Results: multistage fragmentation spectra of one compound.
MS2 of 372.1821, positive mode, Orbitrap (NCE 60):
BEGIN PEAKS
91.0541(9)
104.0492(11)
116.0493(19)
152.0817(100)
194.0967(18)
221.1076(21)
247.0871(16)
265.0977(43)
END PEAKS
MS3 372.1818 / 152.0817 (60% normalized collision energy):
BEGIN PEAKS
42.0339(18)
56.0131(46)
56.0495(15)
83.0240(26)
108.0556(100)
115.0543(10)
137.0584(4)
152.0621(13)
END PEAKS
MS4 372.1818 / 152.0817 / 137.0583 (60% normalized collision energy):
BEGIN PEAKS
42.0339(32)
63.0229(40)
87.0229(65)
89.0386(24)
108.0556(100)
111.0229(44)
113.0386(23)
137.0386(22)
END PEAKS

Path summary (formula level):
C22H22N5O+, minus C15H12N2 gives C7H10N3O+, minus CH3 gives C6H7N3O+
ADDUCT	[M+H]+
FORMULA	C22H21N5O
SMILES	c1(CC)ncn(C)c1NC(=O)c1cc(-c2ccccc2)n(-c2ccccc2)n1
